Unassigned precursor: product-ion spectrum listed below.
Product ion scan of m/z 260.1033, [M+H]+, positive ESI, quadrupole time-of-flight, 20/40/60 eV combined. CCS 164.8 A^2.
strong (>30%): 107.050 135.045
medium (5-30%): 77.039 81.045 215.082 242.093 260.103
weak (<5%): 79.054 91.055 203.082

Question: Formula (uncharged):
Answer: C13H13N3O3
Question: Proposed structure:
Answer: O=C(Cn1cccn1)NCc1ccc(C(=O)O)cc1
